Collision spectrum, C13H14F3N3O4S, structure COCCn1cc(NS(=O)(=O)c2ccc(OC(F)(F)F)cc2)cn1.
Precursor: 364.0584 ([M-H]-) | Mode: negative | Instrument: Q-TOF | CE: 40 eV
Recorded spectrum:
> 224.9839 / 100% = C7H4F3O3S-
> 161.0222 / 39% = C7H4F3O-
> 84.9913 / 24% = CF3O-
> 364.0587 / 10% = C13H13F3N3O4S-
> 305.0094 / 6%
> 177.0175 / 4%
> 318.0169 / 3% = C11H7F3N3O3S-
CCS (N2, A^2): 177.7
